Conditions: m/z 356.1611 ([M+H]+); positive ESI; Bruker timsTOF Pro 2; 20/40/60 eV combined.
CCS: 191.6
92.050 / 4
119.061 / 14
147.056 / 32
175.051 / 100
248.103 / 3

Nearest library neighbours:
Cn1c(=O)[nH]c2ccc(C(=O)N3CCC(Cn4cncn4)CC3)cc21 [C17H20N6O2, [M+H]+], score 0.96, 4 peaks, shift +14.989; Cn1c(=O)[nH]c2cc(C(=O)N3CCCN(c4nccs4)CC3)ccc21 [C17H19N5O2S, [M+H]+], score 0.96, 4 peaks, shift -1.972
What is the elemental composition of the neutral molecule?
C19H21N3O4
Formula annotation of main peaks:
248.103 C12H14N3O3+, 175.051 C9H7N2O2+, 147.056 C8H7N2O+, 119.061 C7H7N2+
Give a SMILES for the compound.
Cc1cccc(OCC(O)CNC(=O)c2ccc3c(c2)[nH]c(=O)n3C)c1
